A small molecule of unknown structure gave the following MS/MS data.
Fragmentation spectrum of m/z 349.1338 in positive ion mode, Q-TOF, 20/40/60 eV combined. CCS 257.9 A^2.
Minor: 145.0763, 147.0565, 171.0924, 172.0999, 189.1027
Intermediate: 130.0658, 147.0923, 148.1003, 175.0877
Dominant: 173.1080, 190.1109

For [M+H]+ the neutral molecule weighs 349.1338 - 1.0073 = 348.1265.
Taking C16H20N4O3S from the 87 candidates at 10 ppm (+2.6 ppm error, RDBE 9).
Observed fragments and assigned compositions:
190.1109 C11H14N2O+, loss of C5H7N2O2S
175.0877 C10H11N2O+, loss of C6H10N2O2S
173.1080 C11H13N2+, loss of C5H8N2O3S
148.1003 C9H12N2+, loss of C7H9N2O3S
147.0923 C9H11N2+, loss of C7H10N2O3S
Fragmentation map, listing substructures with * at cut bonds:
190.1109 *N1CCCc2cccc(NC(C)=O)c21
175.0877 *C(=O)Nc1cccc2c1N(*)CCC2
148.1003 *Nc1cccc2c1N(*)CCC2
147.0923 *Nc1cccc2c1N(*)CCC2
The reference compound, C1CCc2cccc(NC(C)=O)c2N1S(=O)(=O)c1cnn(CC)c1, has the formula C16H20N4O3S.
